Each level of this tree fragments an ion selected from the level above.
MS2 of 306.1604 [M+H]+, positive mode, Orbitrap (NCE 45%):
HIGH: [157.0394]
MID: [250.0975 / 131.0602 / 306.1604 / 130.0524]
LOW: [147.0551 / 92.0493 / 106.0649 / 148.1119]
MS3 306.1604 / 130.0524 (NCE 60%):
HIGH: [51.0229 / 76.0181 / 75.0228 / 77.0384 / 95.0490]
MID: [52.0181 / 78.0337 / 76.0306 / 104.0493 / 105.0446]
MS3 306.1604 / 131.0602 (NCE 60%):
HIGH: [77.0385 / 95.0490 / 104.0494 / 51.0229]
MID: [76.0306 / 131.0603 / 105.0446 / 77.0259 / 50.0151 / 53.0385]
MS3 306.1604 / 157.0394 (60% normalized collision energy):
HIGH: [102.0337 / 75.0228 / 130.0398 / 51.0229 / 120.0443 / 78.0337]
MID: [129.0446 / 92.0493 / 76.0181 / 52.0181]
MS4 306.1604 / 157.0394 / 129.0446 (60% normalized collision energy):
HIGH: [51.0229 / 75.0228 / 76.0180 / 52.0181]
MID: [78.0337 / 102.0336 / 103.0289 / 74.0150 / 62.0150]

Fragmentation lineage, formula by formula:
C19H20N3O+, minus C11H14NO gives C8H6N2+
C19H20N3O+, minus C11H13NO gives C8H7N2+
C19H20N3O+, minus C10H15N gives C9H5N2O+, minus CO gives C8H5N2+
- What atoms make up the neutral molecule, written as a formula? C19H19N3O
- Write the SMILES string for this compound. CCCCc1ccc(NC(=O)c2ccc3nccnc3c2)cc1
